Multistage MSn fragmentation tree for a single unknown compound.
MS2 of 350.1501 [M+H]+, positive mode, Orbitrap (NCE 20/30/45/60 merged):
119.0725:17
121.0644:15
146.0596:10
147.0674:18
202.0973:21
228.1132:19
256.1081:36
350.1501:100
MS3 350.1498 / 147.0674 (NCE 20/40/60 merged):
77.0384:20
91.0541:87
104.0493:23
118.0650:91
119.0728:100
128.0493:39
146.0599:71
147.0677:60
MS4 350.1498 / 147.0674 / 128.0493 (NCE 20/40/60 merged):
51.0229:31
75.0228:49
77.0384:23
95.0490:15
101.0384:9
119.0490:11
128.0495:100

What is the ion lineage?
C20H20N3O3+, minus C11H11N2O2 gives C9H9NO+, minus H3O gives C9H6N+
Q: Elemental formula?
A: C20H19N3O3
Q: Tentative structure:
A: Cc1ccc(Oc2ccc(NC(=O)C(C)Oc3ccccc3)cc2)nn1
